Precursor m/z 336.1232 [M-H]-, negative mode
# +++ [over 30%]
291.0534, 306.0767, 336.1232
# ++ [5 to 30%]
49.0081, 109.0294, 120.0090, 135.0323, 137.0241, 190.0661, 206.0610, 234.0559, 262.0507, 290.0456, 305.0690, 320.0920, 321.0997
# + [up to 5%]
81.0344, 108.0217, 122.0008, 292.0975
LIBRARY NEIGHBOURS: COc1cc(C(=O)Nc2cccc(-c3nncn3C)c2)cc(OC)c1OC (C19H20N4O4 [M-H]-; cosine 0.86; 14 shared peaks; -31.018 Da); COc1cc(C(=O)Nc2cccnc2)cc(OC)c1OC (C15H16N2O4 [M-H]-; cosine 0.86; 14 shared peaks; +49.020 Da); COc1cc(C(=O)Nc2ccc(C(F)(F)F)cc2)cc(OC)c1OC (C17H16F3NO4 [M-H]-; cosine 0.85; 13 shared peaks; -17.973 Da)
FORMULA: C20H19NO4
PRECURSOR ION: C20H18NO4-
FRAGMENTS: 321.0997 C19H15NO4-, 306.0767 C18H12NO4-, 305.0690 C18H11NO4-
SMILES: c1(OC)cc(C(=O)Nc2ccc3ccccc3c2)cc(OC)c1OC
NAME: 3,4,5-trimethoxy-N-(2-naphthyl)benzamide
INSTRUMENT: Orbitrap ID-X, MSn scans merged into one pseudo-MS2
COLLISION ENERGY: NCE 20/40/45/60 merged
